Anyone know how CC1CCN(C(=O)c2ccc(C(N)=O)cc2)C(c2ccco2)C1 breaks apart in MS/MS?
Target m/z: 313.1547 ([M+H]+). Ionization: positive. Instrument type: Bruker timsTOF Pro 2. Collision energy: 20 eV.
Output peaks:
**intense, >30%** 148.0398 149.0969 245.1293
**moderate, 5-30%** 165.0667 313.1549
**faint, <5%** 81.0340 131.0862 177.0666
CCS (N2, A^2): 176.9
